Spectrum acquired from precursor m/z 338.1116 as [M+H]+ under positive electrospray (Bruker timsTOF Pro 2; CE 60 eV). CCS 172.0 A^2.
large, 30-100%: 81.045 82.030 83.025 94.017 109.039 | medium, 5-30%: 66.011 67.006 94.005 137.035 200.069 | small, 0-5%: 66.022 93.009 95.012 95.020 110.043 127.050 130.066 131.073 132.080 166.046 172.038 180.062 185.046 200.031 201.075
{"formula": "C16H14F3N3O2", "precursor_ion": "C16H15F3N3O2+", "fragments": "137.035 C6H5N2O2+; 109.039 C5H5N2O+; 94.017 C4H2N2O+", "smiles": "COc1ccc(C(=O)N2CCCc3c2cccc3C(F)(F)F)nn1"}
